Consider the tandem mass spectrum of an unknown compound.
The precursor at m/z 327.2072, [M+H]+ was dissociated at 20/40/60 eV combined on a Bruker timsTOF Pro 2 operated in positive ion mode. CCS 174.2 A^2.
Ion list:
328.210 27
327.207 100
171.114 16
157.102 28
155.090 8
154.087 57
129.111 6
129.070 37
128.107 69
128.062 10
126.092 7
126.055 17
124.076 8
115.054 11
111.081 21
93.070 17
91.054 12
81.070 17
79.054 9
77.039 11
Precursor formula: C20H27N2O2+
Product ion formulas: 157.102 C12H13+, 154.087 C8H12NO2+, 129.070 C10H9+, 128.107 C7H14NO+, 111.081 C7H11O+
Determine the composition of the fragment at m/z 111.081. C7H11O+
Are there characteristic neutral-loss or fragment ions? 91.054 = benzyl/tropylium; 77.039 = phenyl
Give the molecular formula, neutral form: C20H26N2O2
Top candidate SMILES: C1CC2(CC2CNC(=O)N2CCC3(CCOC3)C2)c2ccccc21
